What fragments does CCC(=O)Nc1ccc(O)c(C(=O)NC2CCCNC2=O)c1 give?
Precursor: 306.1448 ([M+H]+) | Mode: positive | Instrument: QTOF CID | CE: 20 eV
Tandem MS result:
dominant [30-100%] at m/z 115.0874 [C5H11N2O+]; 192.0663 [C10H10NO3+].
intermediate [5-30%] at m/z 70.0657 [C4H8N+]; 288.1344 [C15H18N3O3+]; 306.1454 [C15H20N3O4+].
minor [0-5%] at m/z 260.1403 [C14H18N3O2+].
